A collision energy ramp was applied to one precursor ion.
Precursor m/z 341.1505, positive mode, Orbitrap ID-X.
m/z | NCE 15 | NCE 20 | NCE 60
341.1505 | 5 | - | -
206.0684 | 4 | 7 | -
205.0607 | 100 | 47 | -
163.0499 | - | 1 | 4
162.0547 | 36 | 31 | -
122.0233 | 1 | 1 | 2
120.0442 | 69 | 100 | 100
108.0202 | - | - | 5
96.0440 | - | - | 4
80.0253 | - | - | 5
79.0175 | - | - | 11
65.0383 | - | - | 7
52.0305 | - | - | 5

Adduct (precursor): [M+H]+
Formula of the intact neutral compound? C19H20N2O4
Translate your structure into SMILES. CCCc1ccc(OCc2ccc(C(=O)Nc3cc(C)on3)o2)cc1
